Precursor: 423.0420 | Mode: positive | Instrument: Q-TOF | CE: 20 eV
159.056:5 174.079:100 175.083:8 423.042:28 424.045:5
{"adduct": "[M+H]+", "formula": "C18H15ClN2O6S", "precursor_ion": "C18H16ClN2O6S+", "groups": "carboxylic acid; methoxy; aniline nitrogen; sulfonamide; benzene ring; pyridine; aryl chloride", "smiles": "COc1ccc(NS(=O)(=O)c2ccc(OCC(=O)O)c(Cl)c2)c2ncccc12"}
